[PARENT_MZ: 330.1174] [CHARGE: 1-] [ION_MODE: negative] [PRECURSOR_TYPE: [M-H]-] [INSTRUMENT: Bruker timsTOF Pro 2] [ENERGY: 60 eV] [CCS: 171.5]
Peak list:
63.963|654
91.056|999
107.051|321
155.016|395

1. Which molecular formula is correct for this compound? C18H21NO3S
2. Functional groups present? amide; sulfone; benzene ring
3. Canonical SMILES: CCc1ccccc1NC(=O)CCS(=O)(=O)c1ccc(C)cc1
4. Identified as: N-(2-ethylphenyl)-3-(4-methylbenzenesulfonyl)propanamide
